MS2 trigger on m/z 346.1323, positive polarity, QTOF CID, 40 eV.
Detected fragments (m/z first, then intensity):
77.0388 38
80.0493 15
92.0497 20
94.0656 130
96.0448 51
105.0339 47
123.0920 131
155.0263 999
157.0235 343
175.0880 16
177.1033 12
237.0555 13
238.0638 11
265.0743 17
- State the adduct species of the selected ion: [M+H]+
- Assigned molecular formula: C18H20ClN3O2
- Can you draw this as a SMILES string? COc1ccc(CNC2CC(=O)N(C)C2c2cccnc2)cc1Cl
